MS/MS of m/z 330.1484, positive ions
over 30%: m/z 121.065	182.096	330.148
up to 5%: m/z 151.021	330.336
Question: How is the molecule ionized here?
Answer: [M+H]+
Question: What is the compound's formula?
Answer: C22H19NO2
Question: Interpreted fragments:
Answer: 182.096 C13H12N+, 121.065 C8H9O+
Question: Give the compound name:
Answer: N-(9H-fluoren-2-yl)-2-(2-methoxyphenyl)acetamide
Question: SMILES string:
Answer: COc1ccccc1CC(=O)Nc1ccc2c(c1)Cc1ccccc1-2
Question: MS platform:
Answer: Orbitrap ID-X
Question: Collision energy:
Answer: NCE 20%
